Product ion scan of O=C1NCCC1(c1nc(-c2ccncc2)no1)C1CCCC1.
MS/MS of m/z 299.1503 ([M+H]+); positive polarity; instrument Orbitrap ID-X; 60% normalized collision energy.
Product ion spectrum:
high (>30%): m/z 121.0395
mid (5-30%): m/z 105.0446	120.0555	174.0662
low (<5%): m/z 79.0415	173.0585	175.0740	229.0722
